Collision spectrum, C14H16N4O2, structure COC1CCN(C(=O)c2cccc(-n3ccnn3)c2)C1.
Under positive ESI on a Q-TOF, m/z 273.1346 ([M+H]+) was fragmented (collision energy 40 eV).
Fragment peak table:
74.016 [2] [C6H2+]  75.024 [32] [C6H3+]  89.039 [36] [C7H5+]  104.026 [4]  116.050 [100] [C8H6N+]  144.045 [37] [C9H6NO+].
